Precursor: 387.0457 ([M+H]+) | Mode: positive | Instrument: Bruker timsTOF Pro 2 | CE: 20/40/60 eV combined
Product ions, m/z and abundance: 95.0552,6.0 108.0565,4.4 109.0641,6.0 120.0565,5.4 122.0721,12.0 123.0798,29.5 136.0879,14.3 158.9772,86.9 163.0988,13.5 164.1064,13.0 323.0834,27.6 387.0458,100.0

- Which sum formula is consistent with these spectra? C15H16Cl2N4O2S
- Putative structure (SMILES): O=S(=O)(Cc1c(Cl)cccc1Cl)N1CCN(c2cnccn2)CC1
